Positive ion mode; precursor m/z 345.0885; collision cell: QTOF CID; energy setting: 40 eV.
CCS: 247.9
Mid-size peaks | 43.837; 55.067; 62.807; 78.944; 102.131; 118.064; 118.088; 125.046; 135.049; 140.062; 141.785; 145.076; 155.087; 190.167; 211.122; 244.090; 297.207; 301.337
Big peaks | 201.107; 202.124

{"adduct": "[M+H]+", "candidate_formulas": "C15H15F3N2O2S (+1.7 ppm), C11H17N6O3PS (-2.4 ppm), C11H19Cl2F5N2 (-9.7 ppm); 109 CHNOPSFCl formulas within 10 ppm", "formula": "C15H15F3N2O2S", "smiles": "c1(CNc2ccc(S(N)(=O)=O)c(C(F)(F)F)c2)ccccc1C"}
